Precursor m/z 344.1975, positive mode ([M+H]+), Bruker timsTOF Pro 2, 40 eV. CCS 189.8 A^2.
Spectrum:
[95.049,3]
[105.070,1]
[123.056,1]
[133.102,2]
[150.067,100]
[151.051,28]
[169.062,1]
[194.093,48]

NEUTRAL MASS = 343.1896
PRECURSOR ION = C19H26N3O3+
FRAGMENTS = 194.093 C9H12N3O2+; 151.051 C7H7N2O2+; 150.067 C7H8N3O+; 95.049 C6H7O+
FORMULA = C19H25N3O3
RDBE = 9
GROUPS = amide; benzene ring
SMILES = Cc1n[nH]c(=O)c(C(=O)NCCOc2cccc(C(C)(C)C)c2)c1C
